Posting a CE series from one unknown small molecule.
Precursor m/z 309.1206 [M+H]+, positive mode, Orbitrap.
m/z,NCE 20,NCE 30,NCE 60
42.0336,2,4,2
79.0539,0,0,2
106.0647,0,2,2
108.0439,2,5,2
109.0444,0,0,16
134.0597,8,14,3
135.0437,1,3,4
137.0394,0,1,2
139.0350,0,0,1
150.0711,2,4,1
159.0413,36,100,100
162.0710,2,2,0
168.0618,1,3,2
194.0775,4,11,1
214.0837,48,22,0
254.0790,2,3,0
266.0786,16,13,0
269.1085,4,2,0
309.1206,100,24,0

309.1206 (C16H16F3N2O+) rules the low-energy spectrum, and 159.0413 (C8H6F3+) rules the high-energy one.
Q: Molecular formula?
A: C16H15F3N2O
Q: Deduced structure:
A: FC(F)(F)c1ccccc1CN1CC(Oc2ccncc2)C1
